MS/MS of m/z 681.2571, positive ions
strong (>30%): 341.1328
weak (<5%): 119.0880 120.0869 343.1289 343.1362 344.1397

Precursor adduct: [2M+H]+
Determine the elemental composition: C19H20N2O2S
RDB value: 11
What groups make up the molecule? methoxy; thioether; benzene ring
Q: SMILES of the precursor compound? COc1ccc(Cc2nnc(SCc3cc(C)ccc3C)o2)cc1
Which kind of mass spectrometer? Bruker timsTOF Pro 2
CE: 20 eV
